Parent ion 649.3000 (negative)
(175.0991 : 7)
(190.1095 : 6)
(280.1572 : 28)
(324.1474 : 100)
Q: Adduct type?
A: [2M-H]-
Q: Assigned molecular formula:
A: C17H19N5O2
Q: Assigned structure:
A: CC(C)(C)c1nnc2ccc(NCc3ccc(C(=O)O)cc3)nn12
Q: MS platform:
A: Bruker timsTOF Pro 2
Q: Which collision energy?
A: 40 eV
Q: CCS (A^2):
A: 273.6
